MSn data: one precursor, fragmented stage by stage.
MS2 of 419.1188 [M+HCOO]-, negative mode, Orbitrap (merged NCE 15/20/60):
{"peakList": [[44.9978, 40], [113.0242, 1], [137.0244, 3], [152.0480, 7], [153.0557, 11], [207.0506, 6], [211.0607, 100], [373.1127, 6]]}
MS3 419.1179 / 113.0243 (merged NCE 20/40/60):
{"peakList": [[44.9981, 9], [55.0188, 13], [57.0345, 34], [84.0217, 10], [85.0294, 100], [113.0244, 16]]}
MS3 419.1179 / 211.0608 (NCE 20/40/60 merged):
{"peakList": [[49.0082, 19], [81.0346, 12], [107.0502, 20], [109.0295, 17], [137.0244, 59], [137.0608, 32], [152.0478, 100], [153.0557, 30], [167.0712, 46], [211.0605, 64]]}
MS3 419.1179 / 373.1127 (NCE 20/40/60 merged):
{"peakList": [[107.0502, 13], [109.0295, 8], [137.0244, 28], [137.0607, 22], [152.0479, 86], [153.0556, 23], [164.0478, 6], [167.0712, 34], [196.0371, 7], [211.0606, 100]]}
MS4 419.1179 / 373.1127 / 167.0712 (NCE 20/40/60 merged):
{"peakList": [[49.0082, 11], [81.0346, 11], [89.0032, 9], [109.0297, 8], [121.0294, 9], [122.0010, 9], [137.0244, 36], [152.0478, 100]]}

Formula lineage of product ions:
C17H23O12-, minus C12H18O9 gives C5H5O3-
C17H23O12-, minus C7H12O7 gives C10H11O5-
C17H23O12-, minus CH2O2 gives C16H21O10-, minus C7H10O7 gives C9H11O3-
FORMULA	C16H22O10
NAME	C16H22O10
SMILES	COc1cc(C(=O)OC2OC(CO)C(O)C(O)C2O)cc(OC)c1OC
